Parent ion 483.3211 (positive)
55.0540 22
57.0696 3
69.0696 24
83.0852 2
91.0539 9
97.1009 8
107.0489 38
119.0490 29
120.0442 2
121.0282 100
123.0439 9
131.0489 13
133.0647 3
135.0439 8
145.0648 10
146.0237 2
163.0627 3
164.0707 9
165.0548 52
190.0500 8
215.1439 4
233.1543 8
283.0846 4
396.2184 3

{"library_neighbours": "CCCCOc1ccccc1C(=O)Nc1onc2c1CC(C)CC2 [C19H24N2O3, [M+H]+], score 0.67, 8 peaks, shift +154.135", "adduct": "[M]+", "formula": "C29H43N2O4+", "class": "Anilides", "smiles": "CCCCCCCCOc1ccccc1C(=O)Nc1ccc(C(=O)OCC[N+](C)(CC)CC)cc1", "name": "Otilonium", "instrument": "Orbitrap ID-X", "collision_energy": "60% (normalized)"}
